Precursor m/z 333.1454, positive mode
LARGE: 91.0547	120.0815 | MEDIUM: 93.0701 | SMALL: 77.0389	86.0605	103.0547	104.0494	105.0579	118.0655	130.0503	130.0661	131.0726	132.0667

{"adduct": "[M+H]+", "formula": "C17H20N2O5", "diagnostic_ions": "77.0389 = phenyl", "smiles": "Cc1ccc(N2CC(C(=O)N3CCOC(C(=O)O)C3)CC2=O)cc1", "instrument": "Bruker timsTOF Pro 2", "collision_energy": "60 eV", "ccs": "178.0"}
